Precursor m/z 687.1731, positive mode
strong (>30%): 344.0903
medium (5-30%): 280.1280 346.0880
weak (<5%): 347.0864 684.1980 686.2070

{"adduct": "[2M+H]+", "formula": "C14H18FN3O2S2", "smiles": "Cc1ccc(CS(=O)(=O)Nc2nnc(C(C)(C)C)s2)c(F)c1", "instrument": "Bruker timsTOF Pro 2", "collision_energy": "20 eV", "ccs": "239.3"}
